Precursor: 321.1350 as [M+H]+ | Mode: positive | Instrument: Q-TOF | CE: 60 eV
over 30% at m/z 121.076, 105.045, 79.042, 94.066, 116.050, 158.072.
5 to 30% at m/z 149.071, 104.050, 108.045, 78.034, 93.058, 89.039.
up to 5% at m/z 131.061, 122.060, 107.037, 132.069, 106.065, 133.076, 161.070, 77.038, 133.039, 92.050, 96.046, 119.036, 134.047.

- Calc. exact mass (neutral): 320.1273
- What's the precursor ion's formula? C18H17N4O2+
- Write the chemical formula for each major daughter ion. 158.072 C9H8N3+, 149.071 C8H9N2O+, 121.076 C7H9N2+, 116.050 C8H6N+, 108.045 C6H6NO+, 105.045 C6H5N2+, 104.050 C7H6N+, 79.042 C5H5N+
- Note: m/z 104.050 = C7H6N+
- For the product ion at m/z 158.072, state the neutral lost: C9H9NO2
- Formula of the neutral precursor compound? C18H16N4O2
- IHD? 13
- Detected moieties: amide, lactam, nitrile, benzene ring, pyridine
- Best-matching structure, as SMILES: N#Cc1ccc(CN2CCC(NC(=O)c3ccncc3)C2=O)cc1
